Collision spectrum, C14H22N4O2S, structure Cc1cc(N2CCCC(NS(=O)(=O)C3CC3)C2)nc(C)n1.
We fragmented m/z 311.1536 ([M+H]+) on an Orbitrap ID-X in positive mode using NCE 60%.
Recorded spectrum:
> 30 %: 151.1103, 136.0869, 149.0947, 137.0947. 5–30 %: 190.1339, 311.1538, 108.0681, 162.1026.
